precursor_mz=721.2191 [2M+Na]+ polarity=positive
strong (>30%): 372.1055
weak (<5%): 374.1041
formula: C18H20FNO3S
instrument: Bruker timsTOF Pro 2
collision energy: 20/40/60 eV combined
ccs: 244.9
